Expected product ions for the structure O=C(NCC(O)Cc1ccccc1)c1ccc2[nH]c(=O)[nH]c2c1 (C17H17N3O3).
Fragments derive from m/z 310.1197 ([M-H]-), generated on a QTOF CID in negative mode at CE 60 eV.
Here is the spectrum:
Strong (30-100%): 133.0415 [C7H5N2O-], 132.0334 [C7H4N2O-], 158.0357 [C8H4N3O-] | Medium (5-30%): 176.0470 [C8H6N3O2-], 188.0454, 172.0515 [C9H6N3O-] | Weak (0-5%): 161.0357 [C8H5N2O2-], 200.0456, 145.0418 [C8H5N2O-]
